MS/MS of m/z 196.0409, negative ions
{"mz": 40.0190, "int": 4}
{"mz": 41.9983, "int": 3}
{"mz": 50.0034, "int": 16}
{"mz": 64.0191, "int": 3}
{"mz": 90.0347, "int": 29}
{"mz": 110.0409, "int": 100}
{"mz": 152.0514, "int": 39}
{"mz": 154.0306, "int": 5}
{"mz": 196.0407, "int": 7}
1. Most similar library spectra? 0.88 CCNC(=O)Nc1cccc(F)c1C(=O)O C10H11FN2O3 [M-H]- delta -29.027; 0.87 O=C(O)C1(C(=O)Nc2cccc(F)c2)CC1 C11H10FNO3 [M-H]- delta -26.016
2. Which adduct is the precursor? [M-H]-
3. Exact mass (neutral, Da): 197.0488
4. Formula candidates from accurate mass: C5H7N7S (-1.0 ppm), C12H7NO2 (+2.5 ppm), C9H8FNO3 (-3.3 ppm); 6 CHNOPSFCl formulas within 5 ppm
5. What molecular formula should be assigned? C9H8FNO3
6. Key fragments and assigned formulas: 154.0306 C7H5FNO2-; 152.0514 C8H7FNO-; 110.0409 C6H5FN-; 90.0347 C6H4N-; 40.0190 C2H2N-
7. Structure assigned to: 2-Acetamido-4-fluorobenzoic acid
8. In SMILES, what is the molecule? CC(=O)Nc1cc(F)ccc1C(=O)O
9. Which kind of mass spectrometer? Orbitrap ID-X, MSn scans merged into one pseudo-MS2
10. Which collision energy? stepped or merged NCE 20/30/40/60
